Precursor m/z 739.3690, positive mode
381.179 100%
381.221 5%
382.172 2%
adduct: [2M+Na]+
formula: C20H26N2O4
instrument: Bruker timsTOF Pro 2
collision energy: stepped 20/40/60 eV
ccs: 265.1
